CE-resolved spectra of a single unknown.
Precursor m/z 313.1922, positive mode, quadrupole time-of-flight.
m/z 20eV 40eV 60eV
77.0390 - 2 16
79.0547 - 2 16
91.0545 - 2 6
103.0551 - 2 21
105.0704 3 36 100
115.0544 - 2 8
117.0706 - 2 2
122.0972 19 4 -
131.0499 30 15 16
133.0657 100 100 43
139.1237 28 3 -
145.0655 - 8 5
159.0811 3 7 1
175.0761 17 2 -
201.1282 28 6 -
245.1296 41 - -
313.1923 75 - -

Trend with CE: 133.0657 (C9H9O+) dominant early, 105.0704 (C8H9+) dominant late.
Q: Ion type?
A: [M+H]+
Q: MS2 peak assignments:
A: 245.1296 C14H17N2O2+; 175.0761 C11H11O2+; 139.1237 C8H15N2+; 133.0657 C9H9O+; 131.0499 C9H7O+; 122.0972 C8H12N+; 105.0704 C8H9+; 103.0551 C8H7+
Q: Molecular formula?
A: C19H24N2O2
Q: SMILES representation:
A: C(C)(C1CC1)N(CCC#N)C(=O)CC1CCOc2ccccc21
